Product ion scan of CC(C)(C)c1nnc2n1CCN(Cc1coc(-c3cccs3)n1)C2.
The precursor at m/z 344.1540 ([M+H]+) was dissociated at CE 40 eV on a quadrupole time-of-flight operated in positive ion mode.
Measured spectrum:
#m/z,I,Annotation
109.011,1000,
180.138,547,
136.022,446,C7H6NS+
164.017,339,C8H6NOS+
179.130,267,C9H15N4+
165.114,114,C8H13N4+
344.154,106,C17H22N5OS+
111.007,41,
166.033,34,C8H8NOS+
152.119,33,C8H14N3+
138.091,30,
110.990,28,
